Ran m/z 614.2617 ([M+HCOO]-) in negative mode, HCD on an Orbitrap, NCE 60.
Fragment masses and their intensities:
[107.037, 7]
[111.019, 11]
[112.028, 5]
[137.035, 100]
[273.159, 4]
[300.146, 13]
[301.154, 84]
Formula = C32H35N5O5
Precursor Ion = C33H36N5O7-
Fragments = 137.035 C6H5N2O2-
Groups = amide, methoxy, nitro, urea, benzene ring, indole
Name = ML-18
Smiles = COc1ccc(C2(CNC(=O)C(Cc3c[nH]c4ccccc34)NC(=O)Nc3ccc([N+](=O)[O-])cc3)CCCCC2)cc1
